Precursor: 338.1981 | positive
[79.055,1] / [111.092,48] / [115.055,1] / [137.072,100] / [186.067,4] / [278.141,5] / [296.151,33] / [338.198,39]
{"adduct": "[M+H]+", "neutral_mass": "337.1903", "formula": "C19H23N5O", "precursor_ion": "C19H24N5O+", "smiles": "Cc1nn(C)c(C)c1C(=O)Nc1cc(-c2ccccc2)nn1C(C)C", "instrument": "Bruker timsTOF Pro 2", "collision_energy": "stepped 20/40/60 eV", "ccs": "190.7"}
